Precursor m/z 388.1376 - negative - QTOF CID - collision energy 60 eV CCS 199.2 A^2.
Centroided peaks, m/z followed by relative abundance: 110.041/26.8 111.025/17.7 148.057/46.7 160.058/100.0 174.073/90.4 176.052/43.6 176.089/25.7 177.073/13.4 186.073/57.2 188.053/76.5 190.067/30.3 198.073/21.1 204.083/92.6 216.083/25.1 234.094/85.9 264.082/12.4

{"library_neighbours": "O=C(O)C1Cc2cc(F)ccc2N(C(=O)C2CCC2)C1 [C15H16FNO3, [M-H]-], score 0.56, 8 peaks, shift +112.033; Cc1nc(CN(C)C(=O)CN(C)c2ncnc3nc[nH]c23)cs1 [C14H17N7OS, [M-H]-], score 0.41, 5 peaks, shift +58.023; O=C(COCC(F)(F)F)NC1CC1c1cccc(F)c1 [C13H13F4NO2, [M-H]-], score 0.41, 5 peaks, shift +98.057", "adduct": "[M-H]-", "formula": "C21H21F2NO4", "precursor_ion": "C21H20F2NO4-", "fragments": "234.094 C13H13FNO2-, 204.083 C12H11FNO-, 186.073 C12H9FN-", "smiles": "c1cc(CN(C)C(=O)C2(c3ccc(F)cc3F)CCOCC2)ccc1C(=O)O", "name": "4-({1-[4-(2,4-difluorophenyl)oxan-4-yl]-N-methylformamido}methyl)benzoic acid"}
